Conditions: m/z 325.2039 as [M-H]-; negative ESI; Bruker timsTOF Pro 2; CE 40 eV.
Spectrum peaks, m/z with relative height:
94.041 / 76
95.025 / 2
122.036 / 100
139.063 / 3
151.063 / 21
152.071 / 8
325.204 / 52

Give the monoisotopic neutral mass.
326.2107
Which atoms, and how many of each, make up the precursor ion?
C19H25N4O-
Which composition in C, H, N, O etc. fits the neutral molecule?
C19H26N4O
Best-matching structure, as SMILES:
O=C(CCc1nnc[nH]1)NCC1(c2ccccc2)CCCCCC1
